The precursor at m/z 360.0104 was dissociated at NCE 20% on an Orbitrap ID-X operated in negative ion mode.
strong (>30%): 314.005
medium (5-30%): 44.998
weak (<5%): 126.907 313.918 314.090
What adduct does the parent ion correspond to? [M+HCOO]-. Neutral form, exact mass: 315.0120. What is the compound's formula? C12H14INO. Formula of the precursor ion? C13H15INO3-. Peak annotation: 314.005 C12H13INO-. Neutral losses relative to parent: CH2O2 (formic acid from the adduct) to 314.005. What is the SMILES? C(=O)(Nc1ccc(I)cc1)C1CCCC1.
